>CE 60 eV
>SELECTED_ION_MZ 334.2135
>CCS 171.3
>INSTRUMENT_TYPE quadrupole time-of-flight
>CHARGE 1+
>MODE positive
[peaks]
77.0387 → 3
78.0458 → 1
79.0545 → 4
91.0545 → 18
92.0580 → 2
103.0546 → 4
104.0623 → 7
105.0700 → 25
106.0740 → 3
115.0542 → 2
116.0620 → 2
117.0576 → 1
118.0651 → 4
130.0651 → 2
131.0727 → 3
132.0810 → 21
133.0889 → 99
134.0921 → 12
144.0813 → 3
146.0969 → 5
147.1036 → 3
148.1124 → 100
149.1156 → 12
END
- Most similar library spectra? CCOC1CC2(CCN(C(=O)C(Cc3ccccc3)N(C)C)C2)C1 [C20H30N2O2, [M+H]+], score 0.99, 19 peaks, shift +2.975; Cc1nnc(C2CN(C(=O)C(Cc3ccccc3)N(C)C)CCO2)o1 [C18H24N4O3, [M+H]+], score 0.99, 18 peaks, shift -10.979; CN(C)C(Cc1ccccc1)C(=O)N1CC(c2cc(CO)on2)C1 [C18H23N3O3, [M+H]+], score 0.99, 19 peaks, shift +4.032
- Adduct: [M+H]+
- Formulas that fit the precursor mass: C18H27N3O3 (+2.9 ppm), C15H31N3O3S (-7.2 ppm), C11H24FN9O2 (+7.6 ppm), C18H30ClF2N (+8.2 ppm); 18 CHNOPSFCl formulas within 10 ppm
- What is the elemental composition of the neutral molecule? C18H27N3O3
- Can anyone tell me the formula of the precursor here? C18H28N3O3+
- Are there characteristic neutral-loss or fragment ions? 91.0545 = benzyl/tropylium; 77.0387 = phenyl
- Structural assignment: COC(=O)N1CCCN(C(=O)C(Cc2ccccc2)N(C)C)CC1
